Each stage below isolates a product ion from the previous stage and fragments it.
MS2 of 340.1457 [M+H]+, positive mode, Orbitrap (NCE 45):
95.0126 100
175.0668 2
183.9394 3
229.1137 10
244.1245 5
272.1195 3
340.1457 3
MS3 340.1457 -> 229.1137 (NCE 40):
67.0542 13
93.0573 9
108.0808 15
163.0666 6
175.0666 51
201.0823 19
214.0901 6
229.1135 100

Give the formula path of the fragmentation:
C19H19FN3O2+ -(C5H5NO2)-> C14H14FN2+
{"formula": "C19H18FN3O2", "smiles": "O=C(c1ccoc1)N1CCCC(c2cc(-c3ccc(F)cc3)n[nH]2)C1", "name": "3-[3-(4-FLUOROPHENYL)-1H-PYRAZOL-5-YL]-1-(FURAN-3-CARBONYL)PIPERIDINE"}
